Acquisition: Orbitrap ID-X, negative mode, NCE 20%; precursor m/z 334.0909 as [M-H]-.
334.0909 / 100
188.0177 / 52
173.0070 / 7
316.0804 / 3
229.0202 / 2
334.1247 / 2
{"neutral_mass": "335.0991", "formula": "C17H18FNO3S", "fragments": "188.0177 C10H6NOS-", "smiles": "Cc1cc(F)ccc1S(=O)(=O)NCC1(O)Cc2ccccc2C1"}
